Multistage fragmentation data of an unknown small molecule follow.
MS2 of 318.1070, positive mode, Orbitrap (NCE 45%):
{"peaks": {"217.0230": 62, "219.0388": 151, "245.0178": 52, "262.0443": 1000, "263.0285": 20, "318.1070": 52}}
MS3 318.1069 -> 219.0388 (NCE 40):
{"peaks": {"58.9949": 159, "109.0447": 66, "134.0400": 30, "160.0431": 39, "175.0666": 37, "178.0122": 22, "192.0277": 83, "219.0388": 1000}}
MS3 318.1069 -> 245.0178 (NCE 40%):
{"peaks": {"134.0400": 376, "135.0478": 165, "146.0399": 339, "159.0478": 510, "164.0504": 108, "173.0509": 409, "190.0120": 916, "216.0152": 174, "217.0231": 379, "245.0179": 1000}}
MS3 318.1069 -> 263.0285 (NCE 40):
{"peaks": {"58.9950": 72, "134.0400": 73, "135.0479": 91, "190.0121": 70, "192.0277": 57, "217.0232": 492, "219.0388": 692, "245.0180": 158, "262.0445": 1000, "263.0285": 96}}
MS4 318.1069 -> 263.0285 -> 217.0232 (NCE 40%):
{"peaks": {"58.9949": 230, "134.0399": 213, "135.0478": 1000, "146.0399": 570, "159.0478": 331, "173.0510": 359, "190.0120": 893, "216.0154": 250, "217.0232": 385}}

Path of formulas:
C16H17FN3OS+ -(C5H9NO)-> C11H8FN2S+
C16H17FN3OS+ -(C4H11N)-> C12H6FN2OS+
C16H17FN3OS+ -(CH10FN)-> C15H7N2OS+
adduct: [M+H]+
formula: C16H16FN3OS
smiles: CC(C)(C)NC(=O)c1csc2nc(-c3ccc(F)cc3)cn12
